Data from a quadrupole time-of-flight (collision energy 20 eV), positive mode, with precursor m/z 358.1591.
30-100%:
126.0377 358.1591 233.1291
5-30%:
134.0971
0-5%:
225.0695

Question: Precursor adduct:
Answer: [M+H]+
Question: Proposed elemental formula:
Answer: C19H23N3O2S
Question: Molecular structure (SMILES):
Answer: Cc1cccc(N2CC(C(=O)NC(C)(C)c3nccs3)CC2=O)c1C
Question: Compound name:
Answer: 1-(2,3-dimethylphenyl)-5-oxo-N-[2-(1,3-thiazol-2-yl)propan-2-yl]pyrrolidine-3-carboxamide
